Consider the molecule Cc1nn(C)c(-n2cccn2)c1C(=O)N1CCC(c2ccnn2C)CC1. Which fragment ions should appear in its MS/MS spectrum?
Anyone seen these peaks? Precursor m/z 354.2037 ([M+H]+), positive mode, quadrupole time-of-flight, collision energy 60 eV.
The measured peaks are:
93.045;9 [C5H5N2+]
132.058;7 [C7H6N3+]
134.072;12 [C7H8N3+]
148.051;7 [C7H6N3O+]
161.083;7 [C8H9N4+]
162.067;27 [C8H8N3O+]
189.077;100 [C9H9N4O+]
Collision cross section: 186.9
